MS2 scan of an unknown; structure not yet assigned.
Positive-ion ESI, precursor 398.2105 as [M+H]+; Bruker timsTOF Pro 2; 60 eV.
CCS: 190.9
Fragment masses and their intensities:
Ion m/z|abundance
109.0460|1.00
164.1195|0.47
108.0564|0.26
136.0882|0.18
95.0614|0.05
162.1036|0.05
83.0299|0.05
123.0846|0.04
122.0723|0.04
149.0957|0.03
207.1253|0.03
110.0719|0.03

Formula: C20H24FN7O
Groups: aniline nitrogen; urea; benzene ring; piperidine; pyrazole; aryl fluoride
Smiles: Cn1cc(N2CCCC(NC(=O)Nc3ccnn3Cc3ccc(F)cc3)C2)cn1
Name: 3-{1-[(4-fluorophenyl)methyl]-1H-pyrazol-5-yl}-1-[1-(1-methyl-1H-pyrazol-4-yl)piperidin-3-yl]urea
